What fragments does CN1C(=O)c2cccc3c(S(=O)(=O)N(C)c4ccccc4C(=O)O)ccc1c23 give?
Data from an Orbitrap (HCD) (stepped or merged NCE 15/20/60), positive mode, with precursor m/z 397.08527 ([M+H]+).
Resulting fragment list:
strong (>30%): 134.05962
medium (5-30%): 246.02196 200.07063 198.05495 182.05993 116.04912 106.06479 91.05391
weak (<5%): 186.05488 79.05388
